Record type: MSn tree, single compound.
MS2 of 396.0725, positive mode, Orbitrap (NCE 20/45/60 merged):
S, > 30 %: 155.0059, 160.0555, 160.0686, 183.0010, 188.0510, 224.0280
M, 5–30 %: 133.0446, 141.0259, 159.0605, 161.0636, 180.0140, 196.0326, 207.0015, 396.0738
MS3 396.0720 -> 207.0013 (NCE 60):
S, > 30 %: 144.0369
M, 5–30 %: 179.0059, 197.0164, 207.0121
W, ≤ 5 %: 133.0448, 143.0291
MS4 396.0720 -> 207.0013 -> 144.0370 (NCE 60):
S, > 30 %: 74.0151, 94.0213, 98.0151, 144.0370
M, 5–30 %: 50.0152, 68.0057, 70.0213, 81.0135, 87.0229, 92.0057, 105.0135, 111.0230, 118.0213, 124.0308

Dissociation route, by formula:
C18H14ClF3N3O2+ -(C7H9F2N3O)-> C11H5ClFO+ -(CClO)-> C10H5F+
ADDUCT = [M+H]+
FORMULA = C18H13ClF3N3O2
NAME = Bay 41-4109 racemate
SMILES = COC(=O)C1=C(C)NC(c2ncc(F)cc2F)=NC1c1ccc(F)cc1Cl
